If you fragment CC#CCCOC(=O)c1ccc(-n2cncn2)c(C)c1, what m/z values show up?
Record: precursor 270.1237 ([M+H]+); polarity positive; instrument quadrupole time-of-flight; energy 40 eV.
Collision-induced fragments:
77.0394	5	C6H5+
79.0549	3
91.0548	5	C7H7+
106.0660	5
107.0501	10	C7H7O+
116.0505	4
118.0609	9
131.0624	6
132.0687	3
133.0772	14
135.0453	9	C8H7O2+
143.0619	3	C9H7N2+
158.0723	2	C9H8N3+
159.0695	8
160.0403	2
160.0880	5	C9H10N3+
186.0675	2	C10H8N3O+
204.0775	100	C10H10N3O2+
